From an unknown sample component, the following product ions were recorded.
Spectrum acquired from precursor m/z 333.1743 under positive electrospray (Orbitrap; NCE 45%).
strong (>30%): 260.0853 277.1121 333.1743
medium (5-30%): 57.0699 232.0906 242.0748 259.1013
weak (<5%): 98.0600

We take [M+H]+, so the intact neutral weighs 333.1743 - 1.0073 = 332.1670 Da.
formula_candidates=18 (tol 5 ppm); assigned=C17H24N4OS; error=-0.2 ppm; rdbe=8
Proposed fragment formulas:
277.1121 C13H17N4OS+, loss of butene (C4H8)
260.0853 C13H14N3OS+, loss of C4H11N
259.1013 C13H15N4S+, loss of C4H10O
242.0748 C13H12N3S+, loss of C4H13NO
57.0699 C4H9+, loss of C13H16N4OS; butyl cation
Structural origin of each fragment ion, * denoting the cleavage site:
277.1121 *NC(=O)C1CCN(c2ncnc3sc(CC)cc23)C1
260.0853 *C(=O)C1CCN(c2ncnc3sc(CC)cc23)C1
57.0699 *C(C)(C)C
These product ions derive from CCc1cc2c(N3CCC(C(=O)NC(C)(C)C)C3)ncnc2s1, molecular formula C17H24N4OS.
